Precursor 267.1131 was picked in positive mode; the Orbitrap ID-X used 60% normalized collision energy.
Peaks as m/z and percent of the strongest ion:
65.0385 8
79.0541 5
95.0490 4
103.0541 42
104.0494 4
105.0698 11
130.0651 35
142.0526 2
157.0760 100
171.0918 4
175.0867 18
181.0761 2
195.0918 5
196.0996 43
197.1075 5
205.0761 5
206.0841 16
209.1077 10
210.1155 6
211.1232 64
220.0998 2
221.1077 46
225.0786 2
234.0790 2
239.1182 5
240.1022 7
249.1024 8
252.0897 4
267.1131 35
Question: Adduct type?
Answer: [M+H]+
Question: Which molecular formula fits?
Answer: C16H14N2O2
Question: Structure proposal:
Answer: Cc1cc2ncc(-c3ccc(O)c(O)c3)nc2cc1C
Question: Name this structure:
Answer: Tyrphostin AG1433
